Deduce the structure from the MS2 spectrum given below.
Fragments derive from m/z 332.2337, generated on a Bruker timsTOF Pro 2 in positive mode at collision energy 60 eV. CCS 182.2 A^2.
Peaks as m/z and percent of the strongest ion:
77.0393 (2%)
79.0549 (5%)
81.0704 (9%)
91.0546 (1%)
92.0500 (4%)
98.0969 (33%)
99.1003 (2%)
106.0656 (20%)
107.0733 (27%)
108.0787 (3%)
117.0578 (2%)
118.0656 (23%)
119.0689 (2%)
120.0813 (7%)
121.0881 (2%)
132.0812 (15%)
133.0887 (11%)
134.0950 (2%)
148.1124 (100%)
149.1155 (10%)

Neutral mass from [M+H]+: 332.2337 - 1.0073 = 331.2264 Da.
Accurate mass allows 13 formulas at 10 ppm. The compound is C19H29N3O2 (+1.3 ppm, 7 rings plus double bonds).
My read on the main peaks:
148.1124 C10H14N+, loss of C9H16N2O2
133.0887 C9H11N+, loss of C10H19N2O2
132.0812 C9H10N+, loss of C10H20N2O2
120.0813 C8H10N+, loss of C11H20N2O2
118.0656 C8H8N+, loss of C11H22N2O2
107.0733 C7H9N+, loss of C12H21N2O2
106.0656 C7H8N+, loss of C12H22N2O2
98.0969 C6H12N+, loss of C13H18N2O2
81.0704 C6H9+, loss of C13H21N3O2
Matched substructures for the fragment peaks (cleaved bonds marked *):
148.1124 *CC(C)(C)c1ncccc1C
133.0887 *C(C)(C)c1ncccc1C
132.0812 *C(C)(C)c1ncccc1C
98.0969 *NC(*)CC1CCC1
ID: CC(=O)NC(CC1CCC1)C(=O)NCC(C)(C)c1ncccc1C  FORMULA: C19H29N3O2
